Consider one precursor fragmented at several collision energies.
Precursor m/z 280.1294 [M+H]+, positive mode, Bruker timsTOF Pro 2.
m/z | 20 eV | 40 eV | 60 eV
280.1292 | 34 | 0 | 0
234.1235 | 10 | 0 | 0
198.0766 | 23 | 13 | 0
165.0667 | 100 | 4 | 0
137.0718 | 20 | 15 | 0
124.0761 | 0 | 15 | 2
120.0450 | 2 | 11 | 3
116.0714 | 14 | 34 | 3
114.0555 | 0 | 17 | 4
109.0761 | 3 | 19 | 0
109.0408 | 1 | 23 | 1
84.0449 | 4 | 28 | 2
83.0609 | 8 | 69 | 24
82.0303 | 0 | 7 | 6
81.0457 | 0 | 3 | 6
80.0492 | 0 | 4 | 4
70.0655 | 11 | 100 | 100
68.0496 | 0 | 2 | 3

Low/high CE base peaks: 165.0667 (C8H9N2O2+) / 70.0655 (C4H8N+).
Base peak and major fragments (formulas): 234.1235 C12H16N3O2+; 165.0667 C8H9N2O2+; 137.0718 C7H9N2O+; 124.0761 C7H10NO+; 120.0450 C7H6NO+; 116.0714 C5H10NO2+; 114.0555 C5H8NO2+; 109.0761 C6H9N2+. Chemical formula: C13H17N3O4. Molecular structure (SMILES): O=C(O)C1CCCN1C(=O)CCc1nc(C2CC2)no1. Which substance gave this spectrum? (2S)-1-[3-(3-cyclopropyl-1,2,4-oxadiazol-5-yl)propanoyl]pyrrolidine-2-carboxylic acid.
